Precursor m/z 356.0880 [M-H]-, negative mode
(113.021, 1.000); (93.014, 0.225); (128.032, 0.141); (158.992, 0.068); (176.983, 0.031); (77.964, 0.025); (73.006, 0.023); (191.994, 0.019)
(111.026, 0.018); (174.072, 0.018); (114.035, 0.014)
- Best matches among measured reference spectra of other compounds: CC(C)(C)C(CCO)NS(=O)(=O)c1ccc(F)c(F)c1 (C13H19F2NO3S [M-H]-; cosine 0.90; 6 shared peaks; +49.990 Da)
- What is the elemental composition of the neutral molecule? C15H17F2N3O3S
- Interpreted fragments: 158.992 C6H4FO2S-; 113.021 C6H3F2-; 93.014 C6H2F-
- Seeing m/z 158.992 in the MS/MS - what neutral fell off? C9H12FN3O
- Molecule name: 2,3-difluoro-N-[(1S,3R)-3-[(5-methyl-1,3,4-oxadiazol-2-yl)methyl]cyclopentyl]benzene-1-sulfonamide
- Annotated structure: Cc1nnc(CC2CCC(NS(=O)(=O)c3cccc(F)c3F)C2)o1
- Instrument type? Bruker timsTOF Pro 2
- Which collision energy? 60 eV
- Collision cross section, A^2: 178.2
